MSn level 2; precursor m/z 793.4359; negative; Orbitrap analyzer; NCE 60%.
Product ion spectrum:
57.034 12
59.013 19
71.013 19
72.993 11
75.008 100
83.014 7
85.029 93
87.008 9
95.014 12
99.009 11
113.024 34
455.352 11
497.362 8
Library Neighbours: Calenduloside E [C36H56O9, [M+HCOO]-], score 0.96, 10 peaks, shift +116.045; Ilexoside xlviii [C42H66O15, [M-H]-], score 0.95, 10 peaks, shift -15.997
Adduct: [M-H]-
Formula: C42H66O14
Fragments: 113.024 C5H5O3-; 85.029 C4H5O2-; 75.008 C2H3O3-; 71.013 C3H3O2-; 59.013 C2H3O2-
Diagnostic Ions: 113.024 = hexuronic-acid or hexose ring fragment; 59.013 = acetate or sugar cross-ring ion
Class: Lipids and lipid-like molecules > Prenol lipids > Terpene glycosides
Groups: carboxylic acid; ester; alcohol; glycoside
Smiles: CC1(C)CCC2(C(=O)OC3OC(CO)C(O)C(O)C3O)CCC3(C)C(=CCC4C5(C)CCC(OC6OC(C(=O)O)C(O)C(O)C6O)C(C)(C)C5CCC43C)C2C1
Name: Wedelin
Reported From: Panax japonicus, Chenopodium quinoa, Panax stipuleanatus and others
